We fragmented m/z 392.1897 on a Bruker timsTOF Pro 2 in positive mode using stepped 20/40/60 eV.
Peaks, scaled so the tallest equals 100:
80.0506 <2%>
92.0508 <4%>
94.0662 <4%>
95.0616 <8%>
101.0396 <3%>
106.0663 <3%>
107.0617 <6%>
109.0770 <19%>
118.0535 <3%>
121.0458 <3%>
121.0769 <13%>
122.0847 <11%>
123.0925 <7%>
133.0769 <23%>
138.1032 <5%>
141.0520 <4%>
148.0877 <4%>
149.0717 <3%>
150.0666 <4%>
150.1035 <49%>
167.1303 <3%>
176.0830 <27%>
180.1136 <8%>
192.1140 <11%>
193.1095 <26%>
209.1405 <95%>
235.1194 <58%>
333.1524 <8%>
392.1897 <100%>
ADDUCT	[M+H]+
CANDIDATE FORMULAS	C19H23F2N5O2 (+1.1 ppm), C21H29NO4S (+1.8 ppm), C15H32Cl2FN3O3 (+5.0 ppm), C25H21N5 (+7.0 ppm), C17H31FN3O2PS (-8.8 ppm); 76 CHNOPSFCl formulas within 10 ppm
FORMULA	C19H23F2N5O2
PRECURSOR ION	C19H24F2N5O2+
FRAGMENTS	333.1524 C17H19F2N4O+; 235.1194 C11H15N4O2+; 180.1136 C9H14N3O+; 150.0666 C7H8N3O+; 141.0520 C8H7F2+
RDBE	10
SMILES	CC(=O)NC1CN(C(=O)NCCc2cc(F)ccc2F)CC1c1ccnn1C
